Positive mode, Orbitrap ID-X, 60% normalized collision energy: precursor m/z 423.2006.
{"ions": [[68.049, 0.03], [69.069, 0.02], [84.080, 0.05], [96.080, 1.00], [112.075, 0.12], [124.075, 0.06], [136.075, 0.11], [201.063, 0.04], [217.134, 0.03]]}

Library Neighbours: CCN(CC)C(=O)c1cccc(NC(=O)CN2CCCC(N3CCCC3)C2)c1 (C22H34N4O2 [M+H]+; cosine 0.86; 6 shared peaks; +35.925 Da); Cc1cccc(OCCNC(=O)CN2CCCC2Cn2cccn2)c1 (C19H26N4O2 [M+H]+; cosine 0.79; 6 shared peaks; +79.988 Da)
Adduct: [M+H]+
Neutral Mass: 422.1930
Candidate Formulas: C18H34F4O2S2 (-0.7 ppm), C14H25F3N10S (-0.8 ppm), C12H28F2N6O8 (-0.8 ppm), C21H25F3N4O2 (+0.9 ppm), C16H28F6N4S (-1.3 ppm); 67 CHNOPSFCl formulas within 5 ppm
Formula: C21H25F3N4O2
Fragments: 136.075 C8H10NO+; 124.075 C7H10NO+; 112.075 C6H10NO+; 96.080 C6H10N+; 84.080 C5H10N+
Smiles: c1(NC(=O)CN2CCCC(N(C)c3ncccc3C(F)(F)F)C2)ccccc1OC
